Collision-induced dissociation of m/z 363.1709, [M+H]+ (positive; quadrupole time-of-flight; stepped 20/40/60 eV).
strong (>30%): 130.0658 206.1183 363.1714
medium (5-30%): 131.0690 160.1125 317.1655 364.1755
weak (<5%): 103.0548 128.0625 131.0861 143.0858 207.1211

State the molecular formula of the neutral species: C22H22N2O3. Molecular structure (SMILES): O=C(Cc1c[nH]c2ccccc12)N1CCC(C(=O)O)(c2ccccc2)CC1.
